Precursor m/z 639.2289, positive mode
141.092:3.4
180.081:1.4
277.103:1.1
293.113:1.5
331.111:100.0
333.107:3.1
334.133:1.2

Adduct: [2M+Na]+
Formula: C15H20N2O3S
Groups: amide, methoxy, carbamate, thioether, benzene ring
Smiles: COC(=O)NCCC(=O)N1CCC(C)Sc2ccccc21
Instrument: Bruker timsTOF Pro 2
Collision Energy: 40 eV
Ccs: 244.9
